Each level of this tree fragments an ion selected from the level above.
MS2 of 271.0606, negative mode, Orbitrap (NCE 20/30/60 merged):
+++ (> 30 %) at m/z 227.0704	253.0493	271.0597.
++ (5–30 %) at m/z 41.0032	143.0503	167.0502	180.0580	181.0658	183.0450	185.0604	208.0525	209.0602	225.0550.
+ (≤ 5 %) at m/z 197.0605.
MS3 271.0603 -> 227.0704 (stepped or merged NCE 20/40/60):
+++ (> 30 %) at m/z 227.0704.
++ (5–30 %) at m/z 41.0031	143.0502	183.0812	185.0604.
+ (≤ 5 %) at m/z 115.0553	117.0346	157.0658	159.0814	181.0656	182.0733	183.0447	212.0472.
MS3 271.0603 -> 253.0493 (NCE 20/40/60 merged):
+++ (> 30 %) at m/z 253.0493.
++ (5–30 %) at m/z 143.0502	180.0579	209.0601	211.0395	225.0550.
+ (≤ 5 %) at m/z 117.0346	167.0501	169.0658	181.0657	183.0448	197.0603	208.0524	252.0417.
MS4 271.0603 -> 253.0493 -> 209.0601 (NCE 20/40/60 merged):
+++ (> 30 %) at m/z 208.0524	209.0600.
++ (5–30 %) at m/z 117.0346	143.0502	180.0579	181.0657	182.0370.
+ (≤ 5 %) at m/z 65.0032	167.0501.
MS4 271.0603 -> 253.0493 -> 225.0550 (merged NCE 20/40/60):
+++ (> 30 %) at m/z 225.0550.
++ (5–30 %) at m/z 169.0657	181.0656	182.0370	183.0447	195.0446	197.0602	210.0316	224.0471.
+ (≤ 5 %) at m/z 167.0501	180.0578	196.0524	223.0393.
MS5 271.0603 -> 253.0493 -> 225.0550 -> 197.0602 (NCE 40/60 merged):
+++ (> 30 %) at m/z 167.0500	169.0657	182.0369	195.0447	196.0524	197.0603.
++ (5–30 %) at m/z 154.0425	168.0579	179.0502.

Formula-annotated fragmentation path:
C15H11O5- -(CO2)-> C14H11O3-
C15H11O5- -(H2O)-> C15H9O4- -(CO2)-> C14H9O2-
C15H11O5- -(H2O)-> C15H9O4- -(CO)-> C14H9O3- -(CO)-> C13H9O2-
Q: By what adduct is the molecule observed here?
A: [M-H]-
Q: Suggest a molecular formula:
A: C15H12O5
Q: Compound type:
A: Benzoic acids and derivatives
Q: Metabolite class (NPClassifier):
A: Shikimates and Phenylpropanoids > Coumarins
Q: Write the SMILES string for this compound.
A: O=C1OC(c2ccc(O)cc2)Cc2cc(O)cc(O)c21
Q: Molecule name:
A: (3R)-6,8-dihydroxy-3-(4-hydroxyphenyl)-3,4-dihydroisochromen-1-one
Q: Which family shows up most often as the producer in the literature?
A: Hydrangeaceae
